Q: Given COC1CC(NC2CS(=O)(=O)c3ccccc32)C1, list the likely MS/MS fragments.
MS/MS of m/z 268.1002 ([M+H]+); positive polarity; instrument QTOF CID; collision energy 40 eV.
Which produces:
70.066 25 C4H8N+, 77.038 231 C6H5+, 85.065 193 C5H9O+, 102.047 20 C8H6+, 103.055 999 C8H7+, 111.027 85 C6H7S+, 137.007 32 C7H5OS+, 167.017 231 C8H7O2S+
Ion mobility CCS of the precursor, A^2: 157.0
